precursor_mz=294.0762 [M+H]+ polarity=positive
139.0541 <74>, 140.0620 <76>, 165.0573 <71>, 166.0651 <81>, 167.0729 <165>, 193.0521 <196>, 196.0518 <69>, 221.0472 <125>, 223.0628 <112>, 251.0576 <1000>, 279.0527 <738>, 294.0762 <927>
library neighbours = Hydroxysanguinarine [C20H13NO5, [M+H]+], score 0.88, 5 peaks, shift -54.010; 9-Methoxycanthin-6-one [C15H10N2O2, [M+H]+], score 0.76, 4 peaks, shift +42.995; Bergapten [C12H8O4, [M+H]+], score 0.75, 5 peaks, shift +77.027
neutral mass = 293.0688
formula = C17H11NO4
fragments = 279.0527 C16H9NO4+, 251.0576 C15H9NO3+, 221.0472 C14H7NO2+
class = Alkaloids and derivatives / Aristolactams
np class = Alkaloids / Tyrosine alkaloids / Aporphine alkaloids
smiles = COc1cccc2c1cc1c3c(cc4c(c32)OCO4)C(=O)N1
name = Aristololactam
reported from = Aristolochia debilis, Aristolochia manshuriensis and others
instrument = Orbitrap ID-X, MSn scans merged into one pseudo-MS2
collision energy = stepped or merged NCE 20/40/60
